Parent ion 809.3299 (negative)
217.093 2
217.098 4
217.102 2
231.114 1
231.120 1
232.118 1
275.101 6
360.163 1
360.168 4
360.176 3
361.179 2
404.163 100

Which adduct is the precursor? [2M-H]-. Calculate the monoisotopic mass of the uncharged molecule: 405.1689. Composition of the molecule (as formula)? C23H23N3O4. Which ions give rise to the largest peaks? 404.163 C23H22N3O4-; 217.098 C12H13N2O2-. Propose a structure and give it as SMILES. O=C(NC(Cc1c[nH]c2ccccc12)C(=O)O)c1ccc(N2CCCCC2=O)cc1. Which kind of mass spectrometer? Bruker timsTOF Pro 2. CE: 20/40/60 eV combined. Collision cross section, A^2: 277.6.
